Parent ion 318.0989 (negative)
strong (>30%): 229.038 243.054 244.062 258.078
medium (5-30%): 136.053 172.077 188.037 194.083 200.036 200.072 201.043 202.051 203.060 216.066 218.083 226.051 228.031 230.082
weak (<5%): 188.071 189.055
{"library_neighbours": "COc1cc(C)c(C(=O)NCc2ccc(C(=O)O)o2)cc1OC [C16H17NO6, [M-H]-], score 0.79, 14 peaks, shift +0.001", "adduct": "[M-H]-", "formula": "C16H17NO6", "fragments": "258.078 C14H12NO4-; 244.062 C13H10NO4-; 243.054 C13H9NO4-; 194.083 C10H12NO3-; 136.053 C8H8O2-", "smiles": "COc1cc(C(=O)NCc2ccc(C(=O)O)o2)cc(OC)c1C", "instrument": "Bruker timsTOF Pro 2", "collision_energy": "40 eV", "ccs": "180.5"}
